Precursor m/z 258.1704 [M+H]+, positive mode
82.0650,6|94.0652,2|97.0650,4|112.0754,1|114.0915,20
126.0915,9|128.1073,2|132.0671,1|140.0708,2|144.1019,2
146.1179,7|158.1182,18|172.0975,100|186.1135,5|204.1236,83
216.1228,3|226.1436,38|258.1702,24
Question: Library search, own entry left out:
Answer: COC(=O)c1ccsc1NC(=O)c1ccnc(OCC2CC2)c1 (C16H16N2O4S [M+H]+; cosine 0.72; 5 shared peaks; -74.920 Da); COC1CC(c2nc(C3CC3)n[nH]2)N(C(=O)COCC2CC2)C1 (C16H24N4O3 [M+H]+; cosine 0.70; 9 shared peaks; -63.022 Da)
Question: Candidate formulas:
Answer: C13H23NO4 (+1.6 ppm), C14H24FNS (+6.9 ppm), C11H20FN5O (-8.0 ppm); 4 CHNOPSFCl formulas within 10 ppm
Question: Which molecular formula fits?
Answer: C13H23NO4
Question: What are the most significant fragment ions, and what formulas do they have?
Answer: 226.1436 C12H20NO3+, 204.1236 C9H18NO4+, 172.0975 C8H14NO3+
Question: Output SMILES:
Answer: COCC1CC(OC)CN1C(=O)COCC1CC1
Question: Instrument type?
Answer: Bruker timsTOF Pro 2
Question: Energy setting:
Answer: 20 eV
Question: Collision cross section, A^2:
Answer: 157.2
